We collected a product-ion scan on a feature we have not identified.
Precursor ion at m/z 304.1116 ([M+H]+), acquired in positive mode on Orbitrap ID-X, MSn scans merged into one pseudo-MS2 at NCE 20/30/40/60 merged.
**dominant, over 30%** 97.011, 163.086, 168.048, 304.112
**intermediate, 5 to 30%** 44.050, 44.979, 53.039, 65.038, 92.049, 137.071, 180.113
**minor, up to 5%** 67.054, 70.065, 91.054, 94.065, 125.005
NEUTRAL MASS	303.1041
FORMULA	C15H17N3O2S
SMILES	O=C(Cc1cccs1)NCCn1nc2c(cc1=O)CCC2
